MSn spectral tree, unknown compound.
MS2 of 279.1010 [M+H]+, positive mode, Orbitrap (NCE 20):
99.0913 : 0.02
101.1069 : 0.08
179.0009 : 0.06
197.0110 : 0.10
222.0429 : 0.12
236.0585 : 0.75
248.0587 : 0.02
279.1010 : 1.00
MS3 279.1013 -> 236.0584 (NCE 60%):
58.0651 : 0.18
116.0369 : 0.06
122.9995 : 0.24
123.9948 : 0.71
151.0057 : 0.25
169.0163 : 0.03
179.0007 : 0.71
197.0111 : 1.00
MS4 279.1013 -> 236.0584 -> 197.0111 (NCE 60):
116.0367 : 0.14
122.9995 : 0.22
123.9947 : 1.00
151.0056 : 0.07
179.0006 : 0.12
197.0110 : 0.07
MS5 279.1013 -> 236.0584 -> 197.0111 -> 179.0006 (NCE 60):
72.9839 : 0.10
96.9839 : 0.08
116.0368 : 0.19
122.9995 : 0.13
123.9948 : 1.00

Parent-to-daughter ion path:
C13H16ClN4O+ -(C2H5N)-> C11H11ClN3O+
- Formula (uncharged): C13H15ClN4O
- Any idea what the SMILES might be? Clc1ccc2[nH]nc(C(=O)N3CCN(C)CC3)c2c1
